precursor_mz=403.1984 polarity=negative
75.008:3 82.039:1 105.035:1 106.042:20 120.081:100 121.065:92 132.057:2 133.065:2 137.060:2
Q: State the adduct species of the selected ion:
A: [M+HCOO]-
Q: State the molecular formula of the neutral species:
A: C19H26N4O3
Q: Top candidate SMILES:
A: CCc1ccc(OCC(=O)NCC2CC(c3nncn3C)CC2O)cc1
Q: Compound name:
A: 2-(4-ethylphenoxy)-N-{[(1R,2R,4S)-2-hydroxy-4-(4-methyl-4H-1,2,4-triazol-3-yl)cyclopentyl]methyl}acetamide
Q: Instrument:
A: Bruker timsTOF Pro 2
Q: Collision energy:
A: 60 eV
Q: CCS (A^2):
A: 194.1
